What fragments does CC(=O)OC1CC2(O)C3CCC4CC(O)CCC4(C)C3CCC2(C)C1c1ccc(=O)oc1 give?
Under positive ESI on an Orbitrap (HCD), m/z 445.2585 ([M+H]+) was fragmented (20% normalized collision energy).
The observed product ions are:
- 119.085[269] C9H11+
- 323.052[795]
- 349.218[1000] C24H29O2+
- 367.042[515]
- 367.227[526] C24H31O3+
- 445.260[559] C26H37O6+
